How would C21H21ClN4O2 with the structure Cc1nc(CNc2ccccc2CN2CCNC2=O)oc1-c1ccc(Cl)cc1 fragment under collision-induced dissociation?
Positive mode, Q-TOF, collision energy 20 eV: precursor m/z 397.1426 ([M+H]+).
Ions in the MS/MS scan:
Dominant (> 30 %): 311.095 [C18H16ClN2O+]; 206.037 [C11H9ClNO+]. Intermediate (5–30 %): 397.143 [C21H22ClN4O2+]; 299.095 [C17H16ClN2O+]; 99.056 [C4H7N2O+]. Minor (≤ 5 %): 204.113 [C11H14N3O+]; 194.038 [C10H9ClNO+]; 137.016; 118.066 [C8H8N+].
Collision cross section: 196.8
